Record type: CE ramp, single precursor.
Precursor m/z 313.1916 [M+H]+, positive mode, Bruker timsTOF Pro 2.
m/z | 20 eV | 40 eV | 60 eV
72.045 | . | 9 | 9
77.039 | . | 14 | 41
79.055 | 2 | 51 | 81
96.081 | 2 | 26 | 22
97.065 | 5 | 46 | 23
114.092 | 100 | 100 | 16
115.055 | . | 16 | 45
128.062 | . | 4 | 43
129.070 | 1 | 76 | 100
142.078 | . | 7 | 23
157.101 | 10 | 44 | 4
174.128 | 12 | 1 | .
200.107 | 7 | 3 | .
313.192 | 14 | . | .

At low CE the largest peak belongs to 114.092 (C6H12NO+); by high CE, 129.070 (C10H9+) is largest.
fragments: 174.128 C12H16N+, 157.101 C12H13+, 142.078 C11H10+, 129.070 C10H9+, 128.062 C10H8+, 115.055 C9H7+, 114.092 C6H12NO+, 97.065 C6H9O+
formula: C19H24N2O2
smiles: O=C(NCC1CC12CCc1ccccc12)NC1CC2CCC1O2
